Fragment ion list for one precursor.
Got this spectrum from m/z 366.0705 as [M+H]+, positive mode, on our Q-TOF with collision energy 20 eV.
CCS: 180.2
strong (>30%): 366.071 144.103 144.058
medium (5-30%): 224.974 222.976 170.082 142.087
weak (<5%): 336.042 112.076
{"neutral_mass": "365.0627", "precursor_ion": "C17H21BrNO3+", "fragments": "222.976 C10H8BrO+; 144.103 C7H14NO2+; 144.058 C10H8O+", "formula": "C17H20BrNO3", "rdbe": "8", "groups": "ester; amide; methoxy; benzene ring; piperidine; aryl bromide", "name": "methyl 1-[2-(3-bromophenyl)cyclopropanecarbonyl]piperidine-4-carboxylate", "smiles": "COC(=O)C1CCN(C(=O)C2CC2c2cccc(Br)c2)CC1"}
